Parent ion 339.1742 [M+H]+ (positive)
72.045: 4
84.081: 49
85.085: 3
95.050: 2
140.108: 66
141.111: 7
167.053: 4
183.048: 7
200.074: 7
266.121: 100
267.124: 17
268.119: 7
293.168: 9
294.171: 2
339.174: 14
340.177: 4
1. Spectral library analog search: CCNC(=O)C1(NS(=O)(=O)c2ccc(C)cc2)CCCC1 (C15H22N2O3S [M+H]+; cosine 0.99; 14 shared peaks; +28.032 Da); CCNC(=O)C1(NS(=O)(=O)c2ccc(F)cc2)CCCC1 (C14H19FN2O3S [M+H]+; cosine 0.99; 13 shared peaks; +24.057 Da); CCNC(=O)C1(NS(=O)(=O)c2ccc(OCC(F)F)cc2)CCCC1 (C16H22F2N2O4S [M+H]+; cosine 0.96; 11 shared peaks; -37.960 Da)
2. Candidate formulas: C17H26N2O3S (+1.5 ppm), C15H28FO5P (+3.2 ppm), C14H24F2N2O5 (+4.7 ppm); 43 CHNOPSFCl formulas within 10 ppm
3. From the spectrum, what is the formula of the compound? C17H26N2O3S
4. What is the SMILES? CCNC(=O)C1(NS(=O)(=O)c2ccc(C(C)C)cc2)CCCC1
5. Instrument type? Bruker timsTOF Pro 2
6. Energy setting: 20 eV
7. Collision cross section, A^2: 181.8
